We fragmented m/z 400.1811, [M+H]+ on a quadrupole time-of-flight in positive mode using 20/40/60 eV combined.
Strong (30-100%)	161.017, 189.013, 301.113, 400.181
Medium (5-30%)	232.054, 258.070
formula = C20H25N5O2S
smiles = CC(C(=O)N1CCCC1)N1CCN(C(=O)c2cnc(-c3ccccn3)s2)CC1
